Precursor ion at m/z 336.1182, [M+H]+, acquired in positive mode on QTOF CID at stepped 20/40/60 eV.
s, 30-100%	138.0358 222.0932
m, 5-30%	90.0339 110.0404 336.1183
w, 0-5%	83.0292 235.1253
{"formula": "C16H18FN3O2S", "smiles": "CC(C)CC(=O)Nc1ccc(C(=O)N(C)c2nccs2)cc1F"}
